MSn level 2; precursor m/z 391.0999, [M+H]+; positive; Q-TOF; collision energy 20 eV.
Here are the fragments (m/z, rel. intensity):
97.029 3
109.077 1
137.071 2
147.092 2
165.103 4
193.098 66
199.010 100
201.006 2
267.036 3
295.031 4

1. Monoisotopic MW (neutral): 390.0917
2. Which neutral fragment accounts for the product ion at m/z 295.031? C5H8N2
3. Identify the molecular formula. C18H19ClN4O2S
4. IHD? 11
5. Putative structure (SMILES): CCn1cc(C2OCCC2C(=O)N(C)c2nc3c(Cl)cccc3s2)cn1
